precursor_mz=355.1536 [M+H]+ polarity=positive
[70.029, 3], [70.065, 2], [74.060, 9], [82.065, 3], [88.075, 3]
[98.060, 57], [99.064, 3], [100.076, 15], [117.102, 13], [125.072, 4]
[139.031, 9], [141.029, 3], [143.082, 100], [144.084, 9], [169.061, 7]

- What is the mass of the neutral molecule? 354.1459
- Formula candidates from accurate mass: C16H23ClN4O3 (+1.3 ppm), C16H22F4O4 (+2.5 ppm), C15H31O3PS2 (+3.1 ppm), C14H28ClN2O4P (-3.4 ppm), C9H20ClFN10O2 (+5.6 ppm); 70 CHNOPSFCl formulas within 10 ppm
- Determine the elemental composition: C16H23ClN4O3
- Assign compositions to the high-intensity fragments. 169.061 C7H9N2O3+, 143.082 C6H11N2O2+, 139.031 C8H8Cl+, 125.072 C6H9N2O+, 117.102 C5H13N2O+, 100.076 C5H10NO+, 98.060 C5H8NO+, 74.060 C3H8NO+
- Ring/double-bond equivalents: 7
- Best-matching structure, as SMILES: CNC(=O)NCC1CN(C(=O)NCCc2cccc(Cl)c2)CCO1
- Instrument: Bruker timsTOF Pro 2
- CE: 40 eV
- CCS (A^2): 176.9
